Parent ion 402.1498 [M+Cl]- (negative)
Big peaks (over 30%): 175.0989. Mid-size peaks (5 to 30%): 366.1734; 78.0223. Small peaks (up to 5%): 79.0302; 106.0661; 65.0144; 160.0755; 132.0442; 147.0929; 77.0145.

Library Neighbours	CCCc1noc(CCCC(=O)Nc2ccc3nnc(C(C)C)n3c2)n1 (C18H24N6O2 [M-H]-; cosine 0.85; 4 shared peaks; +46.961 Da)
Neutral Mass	367.1808
Formula	C20H22FN5O
Precursor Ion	C20H22ClFN5O-
Fragments	366.1734 C20H21FN5O-; 175.0989 C9H11N4-; 78.0223 C4H2N2-
Smiles	CC(C)c1nnc2ccc(NC(=O)NC3CC(c4cccc(F)c4)C3)cn12
Instrument	Orbitrap ID-X, MSn scans merged into one pseudo-MS2
Collision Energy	merged NCE 20/30/40/60
